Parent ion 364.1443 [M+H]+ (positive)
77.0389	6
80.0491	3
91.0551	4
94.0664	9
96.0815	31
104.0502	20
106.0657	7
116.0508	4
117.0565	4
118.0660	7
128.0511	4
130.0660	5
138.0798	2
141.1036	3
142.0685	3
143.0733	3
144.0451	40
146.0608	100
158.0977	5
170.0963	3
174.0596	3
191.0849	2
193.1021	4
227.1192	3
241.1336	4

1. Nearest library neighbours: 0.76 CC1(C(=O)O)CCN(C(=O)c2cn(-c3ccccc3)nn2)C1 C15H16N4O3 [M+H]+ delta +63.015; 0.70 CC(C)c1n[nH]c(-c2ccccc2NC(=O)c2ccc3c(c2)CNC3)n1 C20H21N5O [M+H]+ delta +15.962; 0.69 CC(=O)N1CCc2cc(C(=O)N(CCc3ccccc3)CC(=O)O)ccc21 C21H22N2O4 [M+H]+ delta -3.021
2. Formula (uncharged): C16H21N5O3S
3. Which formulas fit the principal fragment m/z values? 174.0596 C7H12NO2S+; 141.1036 C7H13N2O+; 106.0657 C7H8N+; 104.0502 C7H6N+; 96.0815 C6H10N+; 94.0664 C6H8N+; 80.0491 C5H6N+; 77.0389 C6H5+
4. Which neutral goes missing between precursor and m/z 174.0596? C9H10N4O
5. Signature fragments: 77.0389 = phenyl
6. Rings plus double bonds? 9
7. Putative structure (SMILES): CS(=O)(=O)NCC1CCCN(C(=O)c2cn(-c3ccccc3)nn2)C1
8. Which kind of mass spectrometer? Bruker timsTOF Pro 2
9. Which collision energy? 40 eV
10. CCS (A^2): 180.5
